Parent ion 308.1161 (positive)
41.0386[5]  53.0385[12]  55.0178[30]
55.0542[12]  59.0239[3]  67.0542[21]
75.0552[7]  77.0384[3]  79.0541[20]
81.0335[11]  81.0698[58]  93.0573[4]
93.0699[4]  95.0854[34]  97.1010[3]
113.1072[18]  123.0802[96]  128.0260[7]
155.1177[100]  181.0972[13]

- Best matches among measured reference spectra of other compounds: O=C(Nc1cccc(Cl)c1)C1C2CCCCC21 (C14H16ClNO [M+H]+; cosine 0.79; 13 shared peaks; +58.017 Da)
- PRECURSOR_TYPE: [M+H]+
- Candidate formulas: C15H18ClN3O2 (+0.2 ppm), C14H18N3O3P (+0.8 ppm), C10H15F2N5O4 (-1.3 ppm), C12H22Cl2F3N (+2.2 ppm); 19 CHNOPSFCl formulas within 5 ppm
- Formula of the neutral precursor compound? C15H18ClN3O2
- Main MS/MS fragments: 155.1177 C8H15N2O+; 123.0802 C8H11O+; 95.0854 C7H11+; 81.0698 C6H9+; 67.0542 C5H7+
- Compound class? N-phenylureas
- SMILES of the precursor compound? O=C(NNC(=O)C1C2CCCCC21)Nc1ccc(Cl)cc1
- Known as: 2-(bicyclo[4.1.0]hept-7-ylcarbonyl)-N-(4-chlorophenyl)hydrazinecarboxamide
- Instrument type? Orbitrap ID-X, MSn scans merged into one pseudo-MS2
- CE: NCE 15/20/40/60 merged
